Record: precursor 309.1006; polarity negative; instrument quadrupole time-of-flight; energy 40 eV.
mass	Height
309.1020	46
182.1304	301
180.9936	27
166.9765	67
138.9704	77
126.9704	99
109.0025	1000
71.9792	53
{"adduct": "[M-H]-", "neutral_mass": "310.1075", "precursor_ion": "C11H16F3N4OS-", "formula": "C11H17F3N4OS", "rdbe": "4", "groups": "tertiary amine; morpholine; trifluoromethyl", "smiles": "CC(CNc1nnc(C(F)(F)F)s1)N1CCOCC1C", "name": "N-[2-(3-methylmorpholin-4-yl)propyl]-5-(trifluoromethyl)-1,3,4-thiadiazol-2-amine"}
